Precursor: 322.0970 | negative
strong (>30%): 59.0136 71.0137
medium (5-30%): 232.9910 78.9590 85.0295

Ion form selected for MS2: [M-H]-
Empirical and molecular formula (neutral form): C12H21NO7S
Molecule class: Fatty Acyls
What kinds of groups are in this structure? amide; alcohol; thioether; glycoside
Write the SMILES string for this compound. OC1C(CO)OC(OCCNC(=O)C=CSC)C(O)C1O
Which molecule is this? Entadamide-a-beta-d-glucopyranoside
Instrument: Orbitrap ID-X
Energy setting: NCE 60%
